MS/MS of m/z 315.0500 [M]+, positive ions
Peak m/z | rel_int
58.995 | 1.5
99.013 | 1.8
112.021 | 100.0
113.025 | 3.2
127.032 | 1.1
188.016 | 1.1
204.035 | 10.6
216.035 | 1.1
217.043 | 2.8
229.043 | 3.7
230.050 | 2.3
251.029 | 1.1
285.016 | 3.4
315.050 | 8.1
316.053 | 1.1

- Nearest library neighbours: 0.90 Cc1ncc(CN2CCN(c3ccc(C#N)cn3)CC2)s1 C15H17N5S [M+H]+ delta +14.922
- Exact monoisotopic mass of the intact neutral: 315.0500
- Formula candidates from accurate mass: C7H6F5N7O2 (+0.7 ppm), C7H15ClFN7S2 (+0.8 ppm), C15H13N3OS2 (+1.7 ppm), C12H11F6NS (-3.5 ppm), C14H9N3O6 (+4.5 ppm); 37 CHNOPSFCl formulas within 5 ppm
- Which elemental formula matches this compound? C15H13N3OS2
- Which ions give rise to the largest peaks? 229.043 C12H9N2OS+, 204.035 C10H8N2OS+, 112.021 C5H6NS+
- Which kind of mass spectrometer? Orbitrap ID-X
- Energy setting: 30% (normalized)
